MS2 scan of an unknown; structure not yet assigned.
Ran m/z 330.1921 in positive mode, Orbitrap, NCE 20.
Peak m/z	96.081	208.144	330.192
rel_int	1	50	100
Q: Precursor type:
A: [M+H]+
Q: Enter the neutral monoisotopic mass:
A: 329.1852
Q: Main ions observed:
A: 208.144 C11H18N3O+
Q: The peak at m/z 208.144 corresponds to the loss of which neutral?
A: C6H6N2O
Q: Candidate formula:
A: C17H23N5O2
Q: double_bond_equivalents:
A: 9
Q: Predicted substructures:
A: amide, tertiary amine, pyridine, piperidine
Q: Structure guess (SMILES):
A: C(=O)(CN1CCC(c2nnc(C(C)C)o2)CC1)Nc1cccnc1
